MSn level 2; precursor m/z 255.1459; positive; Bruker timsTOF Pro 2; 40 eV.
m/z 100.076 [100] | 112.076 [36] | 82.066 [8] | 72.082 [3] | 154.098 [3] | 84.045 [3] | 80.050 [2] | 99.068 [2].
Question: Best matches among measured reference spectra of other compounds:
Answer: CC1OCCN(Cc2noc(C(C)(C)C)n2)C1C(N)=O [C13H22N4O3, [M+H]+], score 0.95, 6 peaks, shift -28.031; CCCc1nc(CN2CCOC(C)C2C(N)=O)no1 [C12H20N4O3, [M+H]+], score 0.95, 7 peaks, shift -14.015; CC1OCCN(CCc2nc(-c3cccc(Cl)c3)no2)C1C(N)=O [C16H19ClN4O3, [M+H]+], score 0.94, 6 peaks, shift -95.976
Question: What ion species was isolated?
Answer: [M+H]+
Question: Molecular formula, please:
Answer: C11H18N4O3
Question: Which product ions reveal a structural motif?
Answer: 100.076 = methylene-morpholinium
Question: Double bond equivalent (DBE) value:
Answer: 5
Question: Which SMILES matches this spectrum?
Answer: CCc1nc(CN2CCOC(C)C2C(N)=O)no1
